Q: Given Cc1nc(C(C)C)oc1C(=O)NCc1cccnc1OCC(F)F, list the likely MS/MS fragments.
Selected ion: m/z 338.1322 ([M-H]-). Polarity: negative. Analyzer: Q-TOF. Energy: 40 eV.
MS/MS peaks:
peak_list <- data.frame(mz = c(83.0509, 92.0504, 119.0263, 121.0449, 124.0762, 145.0381, 173.0386, 176.0396, 177.0470, 189.0483, 203.0246, 219.0958, 229.1049, 237.0863, 295.0778, 297.0880, 308.0864, 338.1348),
  intensity = c(17, 11, 5, 4, 100, 10, 3, 31, 26, 3, 2, 26, 4, 5, 10, 4, 3, 3))
CCS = 186.5
